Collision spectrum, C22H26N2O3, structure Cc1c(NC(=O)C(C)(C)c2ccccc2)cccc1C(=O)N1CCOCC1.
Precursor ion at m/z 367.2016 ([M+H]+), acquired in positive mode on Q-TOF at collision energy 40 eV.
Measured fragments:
[91.055, 18] C7H7+; [114.056, 7] C5H8NO2+; [119.086, 100] C9H11+; [134.061, 15] C8H8NO+; [174.092, 6] C11H12NO+; [252.139, 9] C17H18NO+; [280.135, 85] C18H18NO2+
CCS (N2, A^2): 194.4
